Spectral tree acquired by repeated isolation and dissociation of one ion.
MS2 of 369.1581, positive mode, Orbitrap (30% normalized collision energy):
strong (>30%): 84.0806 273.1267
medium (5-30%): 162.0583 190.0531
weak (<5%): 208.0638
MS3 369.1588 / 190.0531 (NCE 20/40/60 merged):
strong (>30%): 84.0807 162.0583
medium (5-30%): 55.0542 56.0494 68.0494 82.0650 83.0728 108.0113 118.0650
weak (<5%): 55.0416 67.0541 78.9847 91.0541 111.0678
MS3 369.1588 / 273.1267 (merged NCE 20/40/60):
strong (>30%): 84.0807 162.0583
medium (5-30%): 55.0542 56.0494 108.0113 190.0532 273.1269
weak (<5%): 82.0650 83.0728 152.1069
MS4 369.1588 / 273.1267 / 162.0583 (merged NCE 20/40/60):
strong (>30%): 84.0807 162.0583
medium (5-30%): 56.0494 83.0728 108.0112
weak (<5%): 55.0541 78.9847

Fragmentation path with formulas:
C16H25N4O4S+, minus C9H13N3O gives C7H12NO3S+
C16H25N4O4S+, minus C4H4N2O gives C12H21N2O3S+, minus C6H9NO gives C6H12NO2S+
{"adduct": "[M+H]+", "formula": "C16H24N4O4S", "smiles": "CS(=O)(=O)N1CCC(C(=O)N2CCCC(Oc3cnccn3)C2)CC1"}
